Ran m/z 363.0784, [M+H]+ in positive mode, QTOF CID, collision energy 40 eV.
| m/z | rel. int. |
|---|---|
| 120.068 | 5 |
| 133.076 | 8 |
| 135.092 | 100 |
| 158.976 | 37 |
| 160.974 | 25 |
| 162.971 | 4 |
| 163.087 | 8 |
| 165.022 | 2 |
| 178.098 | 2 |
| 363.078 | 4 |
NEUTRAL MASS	362.0701
PRECURSOR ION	C17H17Cl2N4O+
FRAGMENTS	158.976 C7H5Cl2+, 135.092 C8H11N2+, 133.076 C8H9N2+, 120.068 C7H8N2+
FORMULA	C17H16Cl2N4O
RDBE	11
GROUPS	benzene ring; imidazole; aryl chloride
SMILES	Cc1cn2c(n1)CC(c1nc(Cc3ccc(Cl)cc3Cl)no1)CC2
